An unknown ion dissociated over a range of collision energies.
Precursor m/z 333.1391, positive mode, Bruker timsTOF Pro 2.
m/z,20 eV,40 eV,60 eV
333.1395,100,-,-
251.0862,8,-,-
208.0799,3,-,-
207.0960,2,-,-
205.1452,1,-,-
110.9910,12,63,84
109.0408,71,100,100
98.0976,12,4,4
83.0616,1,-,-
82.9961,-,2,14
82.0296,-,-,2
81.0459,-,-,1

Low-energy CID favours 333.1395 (C16H21N4O2S+), whereas high-energy CID favours 109.0408 (C5H5N2O+).
Adduct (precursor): [M+H]+. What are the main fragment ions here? 110.9910 C5H3OS+; 109.0408 C5H5N2O+; 98.0976 C6H12N+; 82.9961 C4H3S+. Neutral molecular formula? C16H20N4O2S. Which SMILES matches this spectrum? Cn1cc(C(=O)NCC2CCN(C(=O)c3ccsc3)CC2)cn1. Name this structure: 1-methyl-N-{[1-(thiophene-3-carbonyl)piperidin-4-yl]methyl}-1H-pyrazole-4-carboxamide.
